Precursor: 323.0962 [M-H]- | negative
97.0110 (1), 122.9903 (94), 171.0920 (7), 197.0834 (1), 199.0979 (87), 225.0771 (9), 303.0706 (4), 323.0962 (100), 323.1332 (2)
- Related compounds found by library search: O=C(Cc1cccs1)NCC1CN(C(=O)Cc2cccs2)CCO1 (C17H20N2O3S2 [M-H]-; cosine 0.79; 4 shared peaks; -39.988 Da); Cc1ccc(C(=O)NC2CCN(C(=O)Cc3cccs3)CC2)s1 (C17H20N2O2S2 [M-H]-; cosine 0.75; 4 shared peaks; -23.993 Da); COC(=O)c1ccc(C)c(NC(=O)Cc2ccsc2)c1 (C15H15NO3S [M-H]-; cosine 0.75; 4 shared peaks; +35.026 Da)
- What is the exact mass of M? 324.1045
- Best-fit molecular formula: C17H16N4OS
- Annotated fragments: 225.0771 C12H9N4O-; 199.0979 C11H11N4-; 122.9903 C6H3OS-
- Sum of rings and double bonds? 12
- Deduced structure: N(NC(=O)Cc1cccs1)=C(C)c1ccc(-n2ccnc2)cc1
- Which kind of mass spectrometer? Orbitrap ID-X
- Which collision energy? 20% (normalized)
